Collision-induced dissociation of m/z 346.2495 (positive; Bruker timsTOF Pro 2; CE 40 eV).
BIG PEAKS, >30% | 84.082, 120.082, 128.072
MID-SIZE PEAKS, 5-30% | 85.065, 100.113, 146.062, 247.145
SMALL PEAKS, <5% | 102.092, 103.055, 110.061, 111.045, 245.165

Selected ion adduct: [M+H]+. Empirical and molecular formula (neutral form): C20H31N3O2. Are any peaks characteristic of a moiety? 84.082 = tetrahydropyridinium (piperidine type). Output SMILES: CC1CCN(C(CNC(=O)N2CCCC(O)C2)c2ccccc2)CC1. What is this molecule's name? 3-hydroxy-N-[2-(4-methylpiperidin-1-yl)-2-phenylethyl]piperidine-1-carboxamide.
